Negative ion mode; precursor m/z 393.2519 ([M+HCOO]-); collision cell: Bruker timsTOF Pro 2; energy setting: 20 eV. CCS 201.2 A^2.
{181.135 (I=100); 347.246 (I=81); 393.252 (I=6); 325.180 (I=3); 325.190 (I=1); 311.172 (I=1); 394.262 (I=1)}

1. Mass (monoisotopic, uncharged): 348.2525
2. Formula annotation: C19H32N4O2
3. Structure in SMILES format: O=C(NCC1CC1)C1CCCN(C(=O)NCC2CCN(C3CC3)C2)C1
